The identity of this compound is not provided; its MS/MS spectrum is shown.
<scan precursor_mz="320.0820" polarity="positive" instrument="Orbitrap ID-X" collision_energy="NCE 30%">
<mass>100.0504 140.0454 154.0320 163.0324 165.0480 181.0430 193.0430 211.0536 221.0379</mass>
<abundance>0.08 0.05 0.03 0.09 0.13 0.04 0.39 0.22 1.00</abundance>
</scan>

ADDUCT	[M+H]+
FORMULA	C13H13N5O3S
SMILES	Cc1noc(NC(=O)Cn2cnc3sc(C)c(C)c3c2=O)n1
